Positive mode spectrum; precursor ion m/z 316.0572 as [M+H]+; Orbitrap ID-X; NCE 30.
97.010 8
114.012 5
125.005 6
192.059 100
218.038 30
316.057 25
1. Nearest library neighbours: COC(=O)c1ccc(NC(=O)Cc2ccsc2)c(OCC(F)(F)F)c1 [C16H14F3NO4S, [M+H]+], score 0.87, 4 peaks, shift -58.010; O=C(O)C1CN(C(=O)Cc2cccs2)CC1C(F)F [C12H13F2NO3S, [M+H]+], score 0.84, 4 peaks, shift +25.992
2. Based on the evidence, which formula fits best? C15H13N3OS2
3. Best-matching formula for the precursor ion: C15H14N3OS2+
4. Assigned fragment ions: 218.038 C10H8N3OS+; 192.059 C9H10N3S+; 125.005 C6H5OS+; 114.012 C3H4N3S+; 97.010 C5H5S+
5. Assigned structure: N(C(=O)Cc1cccs1)c1nnc(Cc2ccccc2)s1
